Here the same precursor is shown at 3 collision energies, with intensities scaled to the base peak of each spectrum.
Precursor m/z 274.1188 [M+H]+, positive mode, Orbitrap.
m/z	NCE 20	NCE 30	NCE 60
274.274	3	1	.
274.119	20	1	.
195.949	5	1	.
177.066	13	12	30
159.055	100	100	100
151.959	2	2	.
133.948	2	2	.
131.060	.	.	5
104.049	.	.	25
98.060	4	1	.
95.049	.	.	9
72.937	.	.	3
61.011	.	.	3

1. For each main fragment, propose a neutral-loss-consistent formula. 159.055 C9H7N2O+
2. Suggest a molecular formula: C14H15N3O3
3. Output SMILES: Cn1nc(C(=O)N2CCC(C(=O)O)C2)c2ccccc21
